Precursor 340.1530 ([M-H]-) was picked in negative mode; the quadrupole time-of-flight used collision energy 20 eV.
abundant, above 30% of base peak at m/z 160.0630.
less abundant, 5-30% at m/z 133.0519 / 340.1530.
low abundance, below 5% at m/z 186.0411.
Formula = C16H19N7O2
Rdbe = 11
Name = 3-[(3,5-diethyl-1,2-oxazol-4-yl)methyl]-1-[1-(pyrimidin-2-yl)-1H-pyrazol-4-yl]urea
Smiles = CCc1noc(CC)c1CNC(=O)Nc1cnn(-c2ncccn2)c1
